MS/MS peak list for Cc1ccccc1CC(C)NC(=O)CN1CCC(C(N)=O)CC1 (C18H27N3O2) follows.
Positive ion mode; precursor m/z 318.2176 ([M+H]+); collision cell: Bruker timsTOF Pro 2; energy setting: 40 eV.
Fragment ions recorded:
95.0730 (2) C6H9N+, 96.0812 (19) C6H10N+, 98.0605 (14) C5H8NO+, 105.0702 (8) C8H9+, 112.0762 (11) C6H10NO+, 124.0762 (21) C7H10NO+, 133.1013 (2) C10H13+, 141.1026 (100) C7H13N2O+, 301.1915 (5) C18H25N2O2+
